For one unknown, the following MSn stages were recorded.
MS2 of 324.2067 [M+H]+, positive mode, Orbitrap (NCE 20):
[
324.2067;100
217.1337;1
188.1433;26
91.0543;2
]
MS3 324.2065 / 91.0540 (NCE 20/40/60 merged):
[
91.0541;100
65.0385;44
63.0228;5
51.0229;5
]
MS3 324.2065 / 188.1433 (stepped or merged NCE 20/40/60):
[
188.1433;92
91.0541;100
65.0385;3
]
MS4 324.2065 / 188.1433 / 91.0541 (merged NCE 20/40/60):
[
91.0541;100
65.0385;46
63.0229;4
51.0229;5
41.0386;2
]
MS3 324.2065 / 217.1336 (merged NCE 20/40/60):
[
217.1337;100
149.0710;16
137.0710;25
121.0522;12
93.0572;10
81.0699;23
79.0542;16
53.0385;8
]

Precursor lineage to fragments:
C20H26N3O+, minus C13H19N3O gives C7H7+
C20H26N3O+, minus C7H8N2O gives C13H18N+, minus C6H11N gives C7H7+
C20H26N3O+, minus C7H9N gives C13H17N2O+
formula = C20H25N3O
smiles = c1cc(=O)n(CC2CCN(Cc3ccccc3)CC2)nc1C1CC1
